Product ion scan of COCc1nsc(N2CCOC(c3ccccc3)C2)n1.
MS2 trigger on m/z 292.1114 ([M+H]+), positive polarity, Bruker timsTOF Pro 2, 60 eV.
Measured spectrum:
#	mass	Rel. Int.
1	71.991	100
2	77.039	43
3	91.055	99
4	105.071	31
5	116.050	33
6	117.058	33
7	117.070	38
8	118.066	32
9	121.012	36
10	134.018	45
11	145.077	32
12	175.032	33
Ion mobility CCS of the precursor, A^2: 167.8
